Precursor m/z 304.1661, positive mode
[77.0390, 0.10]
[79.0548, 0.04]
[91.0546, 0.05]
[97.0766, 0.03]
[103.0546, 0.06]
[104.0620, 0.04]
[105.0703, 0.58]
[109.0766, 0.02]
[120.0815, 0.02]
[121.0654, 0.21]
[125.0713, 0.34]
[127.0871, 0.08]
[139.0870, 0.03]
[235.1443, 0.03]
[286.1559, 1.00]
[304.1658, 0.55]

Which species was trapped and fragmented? [M+H]+
Neutral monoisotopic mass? 303.1583
Anyone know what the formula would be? C16H21N3O3
Formula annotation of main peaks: 286.1559 C16H20N3O2+, 127.0871 C6H11N2O+, 125.0713 C6H9N2O+, 121.0654 C8H9O+, 105.0703 C8H9+, 103.0546 C8H7+, 91.0546 C7H7+, 77.0390 C6H5+
Do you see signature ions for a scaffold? 91.0546 = benzyl/tropylium; 77.0390 = phenyl
Inferred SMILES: Cc1nn(C)c(C)c1OCC(=O)NCc1cccc(CO)c1
Instrument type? Bruker timsTOF Pro 2
Collision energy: stepped 20/40/60 eV
CCS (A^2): 160.2
